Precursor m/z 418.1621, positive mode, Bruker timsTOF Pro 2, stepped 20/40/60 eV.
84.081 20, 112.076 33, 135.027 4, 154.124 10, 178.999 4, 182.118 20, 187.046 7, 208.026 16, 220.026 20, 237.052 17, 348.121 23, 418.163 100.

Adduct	[M+H]+
Candidate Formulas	C16H30F2NO5PS (-0.5 ppm), C21H27N3O2S2 (+0.8 ppm), C17H31Cl2F2N3S (-8.5 ppm); 147 CHNOPSFCl formulas within 10 ppm
Formula	C21H27N3O2S2
Fragments	348.121 C17H22N3OS2+, 220.026 C11H10NS2+, 182.118 C10H16NO2+, 112.076 C6H10NO+, 84.081 C5H10N+
Diagnostic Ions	84.081 = tetrahydropyridinium (piperidine type)
Smiles	CCCC(=O)N1CCCC(C(=O)N2CCc3sc(-c4csc(C)n4)cc3C2)C1
